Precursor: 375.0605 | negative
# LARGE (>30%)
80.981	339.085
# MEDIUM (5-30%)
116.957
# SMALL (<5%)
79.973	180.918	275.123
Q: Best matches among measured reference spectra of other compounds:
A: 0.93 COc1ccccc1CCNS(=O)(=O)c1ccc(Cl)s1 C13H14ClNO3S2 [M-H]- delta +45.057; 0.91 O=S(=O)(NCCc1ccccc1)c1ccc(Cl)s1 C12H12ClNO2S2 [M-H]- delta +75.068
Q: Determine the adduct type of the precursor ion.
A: [M-H]-
Q: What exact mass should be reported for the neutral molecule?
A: 376.0682
Q: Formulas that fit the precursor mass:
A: C13H14F6N2O2S (-0.6 ppm), C15H21ClN2O3S2 (-1.2 ppm), C10H10F2N8O6 (-3.6 ppm); 180 CHNOPSFCl formulas within 10 ppm
Q: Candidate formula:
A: C15H21ClN2O3S2
Q: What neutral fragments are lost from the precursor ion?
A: ClH (hydrogen chloride) to 339.085
Q: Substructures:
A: amide, sulfonamide, thiophene, aryl chloride
Q: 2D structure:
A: CN(CC(=O)NCCC1=CCCCC1)S(=O)(=O)c1ccc(Cl)s1
Q: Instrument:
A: Bruker timsTOF Pro 2
Q: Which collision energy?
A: stepped 20/40/60 eV
Q: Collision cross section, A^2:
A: 185.9
